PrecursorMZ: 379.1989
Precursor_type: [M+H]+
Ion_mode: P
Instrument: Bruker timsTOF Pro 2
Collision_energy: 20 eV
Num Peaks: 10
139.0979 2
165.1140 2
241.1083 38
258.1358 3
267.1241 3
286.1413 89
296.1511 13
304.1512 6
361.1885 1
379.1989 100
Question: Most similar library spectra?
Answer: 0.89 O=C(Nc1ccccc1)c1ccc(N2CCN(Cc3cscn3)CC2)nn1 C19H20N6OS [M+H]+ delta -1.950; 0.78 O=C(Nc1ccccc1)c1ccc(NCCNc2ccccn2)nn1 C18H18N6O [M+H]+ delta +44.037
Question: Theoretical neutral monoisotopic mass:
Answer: 378.1917
Question: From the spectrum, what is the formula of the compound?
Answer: C19H22N8O
Question: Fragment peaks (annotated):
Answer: 296.1511 C16H18N5O+; 286.1413 C13H16N7O+; 241.1083 C13H13N4O+
Question: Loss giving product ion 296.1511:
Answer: C3H5N3
Question: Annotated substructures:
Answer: amide; tertiary amine; benzene ring; piperazine
Question: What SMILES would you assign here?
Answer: Cc1nc(CN2CCN(c3ccc(C(=O)Nc4ccccc4)nn3)CC2)n[nH]1
